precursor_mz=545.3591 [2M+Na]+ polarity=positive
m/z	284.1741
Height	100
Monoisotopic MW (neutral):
261.1841
Formula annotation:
C15H23N3O
MS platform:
Bruker timsTOF Pro 2
Which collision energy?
stepped 20/40/60 eV
CCS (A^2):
231.2
